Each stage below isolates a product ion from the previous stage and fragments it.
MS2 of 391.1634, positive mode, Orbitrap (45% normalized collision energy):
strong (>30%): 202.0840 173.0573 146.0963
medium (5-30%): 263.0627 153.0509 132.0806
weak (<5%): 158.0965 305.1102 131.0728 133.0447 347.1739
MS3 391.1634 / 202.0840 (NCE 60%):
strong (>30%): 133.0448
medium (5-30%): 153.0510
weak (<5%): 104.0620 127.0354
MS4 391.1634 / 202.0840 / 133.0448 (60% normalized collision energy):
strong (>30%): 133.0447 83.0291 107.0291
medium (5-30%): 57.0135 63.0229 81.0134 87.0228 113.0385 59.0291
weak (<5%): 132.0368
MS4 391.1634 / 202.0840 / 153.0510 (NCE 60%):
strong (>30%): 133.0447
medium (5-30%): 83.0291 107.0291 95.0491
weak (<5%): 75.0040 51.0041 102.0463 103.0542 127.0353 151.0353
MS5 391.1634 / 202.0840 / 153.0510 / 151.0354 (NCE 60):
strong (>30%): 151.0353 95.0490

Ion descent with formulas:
C21H22F3N2O2+, minus C11H11NO2 gives C10H11F3N+, minus CH5F2N gives C9H6F+
C21H22F3N2O2+, minus C11H11NO2 gives C10H11F3N+, minus CH4FN gives C9H7F2+, minus H2 gives C9H5F2+
Adduct	[M+H]+
Formula	C21H21F3N2O2
Smiles	O=C1Nc2ccccc2C2(CCN(CCc3ccc(C(F)(F)F)cc3)CC2)O1
